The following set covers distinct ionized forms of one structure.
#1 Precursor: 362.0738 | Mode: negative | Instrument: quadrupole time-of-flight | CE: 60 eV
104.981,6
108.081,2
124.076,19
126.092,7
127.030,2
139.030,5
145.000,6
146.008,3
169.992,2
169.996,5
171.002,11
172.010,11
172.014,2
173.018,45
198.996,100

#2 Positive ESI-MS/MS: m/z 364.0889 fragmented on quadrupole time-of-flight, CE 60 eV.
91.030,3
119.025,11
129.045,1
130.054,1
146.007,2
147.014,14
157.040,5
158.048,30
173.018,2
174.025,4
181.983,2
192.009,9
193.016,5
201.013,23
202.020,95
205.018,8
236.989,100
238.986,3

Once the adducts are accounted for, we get 363.0811 from 362.0738 as [M-H]-, 363.0816 from 364.0889 as [M+H]+.
Formula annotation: C17H18ClN3O2S
Formula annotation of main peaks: from the [M+H]+ precursor, 236.989 C10H6ClN2OS+, 174.025 C9H6N2S+, 119.025 C6H3N2O+
What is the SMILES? O=C(Nc1ccc(-c2ccc(Cl)s2)nc1)N1CCC2CCC(O)C21
